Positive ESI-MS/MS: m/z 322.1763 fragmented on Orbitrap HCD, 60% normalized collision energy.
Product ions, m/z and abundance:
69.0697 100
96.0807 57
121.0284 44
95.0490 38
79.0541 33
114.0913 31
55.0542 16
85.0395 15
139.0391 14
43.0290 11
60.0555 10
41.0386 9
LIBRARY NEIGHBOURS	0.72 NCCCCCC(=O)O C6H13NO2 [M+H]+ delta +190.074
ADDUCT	[M+H]+
CANDIDATE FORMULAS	C16H23N3O4 (+0.5 ppm), C11H24ClN7O2 (+3.2 ppm), C11H23F4N3O3 (+4.6 ppm); 13 CHNOPSFCl formulas within 5 ppm
FORMULA	C16H23N3O4
PRECURSOR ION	C16H24N3O4+
FRAGMENTS	121.0284 C7H5O2+; 96.0807 C6H10N+; 95.0490 C6H7O+; 79.0541 C6H7+; 69.0697 C5H9+
RDBE	7
CLASS	Benzene and substituted derivatives / Benzoic acids and derivatives
SMILES	C(CCCC(=O)Oc1ccc(C(=O)OCC)cc1)CN=C(N)N
NAME	gabexate
